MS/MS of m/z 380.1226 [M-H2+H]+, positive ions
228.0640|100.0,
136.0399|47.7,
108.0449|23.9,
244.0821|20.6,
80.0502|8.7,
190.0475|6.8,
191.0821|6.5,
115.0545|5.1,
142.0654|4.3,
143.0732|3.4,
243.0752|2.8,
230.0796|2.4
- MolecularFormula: C18H18F3N3O3
- Assign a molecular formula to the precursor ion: C18H17F3N3O3+
- Annotate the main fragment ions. 244.0821 C11H11F3N2O+; 228.0640 C11H9F3NO+; 190.0475 C8H7F3NO+; 115.0545 C9H7+; 108.0449 C6H6NO+
- Can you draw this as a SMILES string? O=C(NC1CCN(c2cccc(OC(F)(F)F)c2)C1)c1ncoc1C1CC1
- MS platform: Bruker timsTOF Pro 2
- Collision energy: 40 eV
- Collision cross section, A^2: 185.7
